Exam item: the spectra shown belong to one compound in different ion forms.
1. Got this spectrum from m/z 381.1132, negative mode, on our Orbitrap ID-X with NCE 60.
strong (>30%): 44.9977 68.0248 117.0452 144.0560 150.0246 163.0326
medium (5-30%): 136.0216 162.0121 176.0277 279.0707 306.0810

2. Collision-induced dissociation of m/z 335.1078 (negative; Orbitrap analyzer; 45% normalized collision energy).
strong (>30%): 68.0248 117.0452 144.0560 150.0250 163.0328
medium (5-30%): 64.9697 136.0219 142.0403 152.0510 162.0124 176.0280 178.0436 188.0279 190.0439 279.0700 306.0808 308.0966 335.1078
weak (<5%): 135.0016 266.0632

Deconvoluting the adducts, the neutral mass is 336.1150 from 381.1132 as [M+HCOO]-; 336.1151 from 335.1078 as [M-H]-.
FORMULA	C17H16N6S
FRAGMENTS	from the [M-H]- precursor, 176.0280 C8H6N3S-; 163.0328 C8H7N2S-; 150.0250 C7H6N2S-; 144.0560 C8H6N3-; 68.0248 C2H2N3-
SMILES	CCc1cc2c(NCc3ccc(-n4cncn4)cc3)ncnc2s1
